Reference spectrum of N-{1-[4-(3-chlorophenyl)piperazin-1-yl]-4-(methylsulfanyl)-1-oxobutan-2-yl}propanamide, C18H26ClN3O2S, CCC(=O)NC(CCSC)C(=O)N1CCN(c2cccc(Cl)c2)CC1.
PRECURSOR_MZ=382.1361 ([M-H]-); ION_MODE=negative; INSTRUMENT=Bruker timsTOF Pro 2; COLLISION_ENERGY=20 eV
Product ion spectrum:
above 30% of base peak: m/z 195.069 326.111 382.137
5-30%: m/z 186.059 186.096 225.081 278.107
below 5%: m/z 141.102 195.033 229.102 326.144 334.130
Collision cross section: 197.5
